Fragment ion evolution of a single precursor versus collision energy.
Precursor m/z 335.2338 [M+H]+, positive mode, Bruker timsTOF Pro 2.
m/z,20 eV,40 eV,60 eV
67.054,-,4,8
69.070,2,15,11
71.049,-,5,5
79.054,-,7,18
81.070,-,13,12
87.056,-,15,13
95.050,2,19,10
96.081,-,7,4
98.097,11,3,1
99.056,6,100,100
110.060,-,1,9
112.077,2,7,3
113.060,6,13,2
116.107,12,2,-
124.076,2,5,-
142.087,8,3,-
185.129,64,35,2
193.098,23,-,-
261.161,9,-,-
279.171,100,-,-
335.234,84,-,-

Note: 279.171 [C15H23N2O3+] is the top peak at low CE, replaced by 99.056 [C4H7N2O+] once the energy is high.
What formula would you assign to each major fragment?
279.171 C15H23N2O3+; 193.098 C10H13N2O2+; 185.129 C9H17N2O2+; 116.107 C6H14NO+; 113.060 C6H9O2+; 99.056 C4H7N2O+; 98.097 C6H12N+; 95.050 C6H7O+
Formula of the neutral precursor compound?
C19H30N2O3
Predicted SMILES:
CC(C)(C)c1ccccc1OCCNC(=O)N1CC(C(C)(C)O)C1
What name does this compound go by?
N-[2-(2-tert-butylphenoxy)ethyl]-3-(2-hydroxypropan-2-yl)azetidine-1-carboxamide
